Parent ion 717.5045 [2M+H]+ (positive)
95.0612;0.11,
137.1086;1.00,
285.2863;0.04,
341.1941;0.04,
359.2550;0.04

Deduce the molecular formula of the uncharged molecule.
C19H30N6O
Can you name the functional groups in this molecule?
lactam, secondary amine, pyrazole
Which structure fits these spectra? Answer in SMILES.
Cc1nn(C(C)C)cc1CNCC1CCC(=O)N(C)C1c1cnn(C)c1
Instrument:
Bruker timsTOF Pro 2
CE:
40 eV
CCS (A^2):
270.8
